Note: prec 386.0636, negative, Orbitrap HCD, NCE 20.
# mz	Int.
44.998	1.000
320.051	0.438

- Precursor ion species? [M+HCOO]-
- Monoisotopic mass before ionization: 341.0653
- Which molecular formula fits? C16H17ClFNO2S
- Assigned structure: CC(O)(CNC(=O)Cc1c(F)cccc1Cl)Cc1ccsc1
